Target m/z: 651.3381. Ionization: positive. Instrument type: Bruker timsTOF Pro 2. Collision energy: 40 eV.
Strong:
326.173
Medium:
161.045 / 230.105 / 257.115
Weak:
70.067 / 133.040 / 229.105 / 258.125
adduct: [2M+H]+
neutral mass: 325.1651
formula: C16H19N7O
fragments: 326.173 C16H20N7O+, 230.105 C11H12N5O+, 161.045 C7H5N4O+
groups: amide; pyridine; pyrrolidine; pyrazole
smiles: Cc1n[nH]c(C)c1C1CCCN1C(=O)c1cnc2c(c1)nnn2C
